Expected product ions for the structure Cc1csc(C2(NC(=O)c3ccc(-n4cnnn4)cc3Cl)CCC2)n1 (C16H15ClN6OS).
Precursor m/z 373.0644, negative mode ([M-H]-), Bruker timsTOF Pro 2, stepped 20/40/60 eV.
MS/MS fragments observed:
| mass/charge | rel_int |
| ----- | ----- |
| 345.034 | 1.000 |
| 115.031 | 0.876 |
| 151.007 | 0.397 |
| 317.027 | 0.328 |
| 373.065 | 0.299 |
| 281.051 | 0.272 |
| 179.013 | 0.266 |
| 149.998 | 0.146 |
| 209.047 | 0.125 |
| 176.002 | 0.078 |
| 346.047 | 0.044 |
| 65.014 | 0.038 |
Ion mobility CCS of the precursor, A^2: 190.8
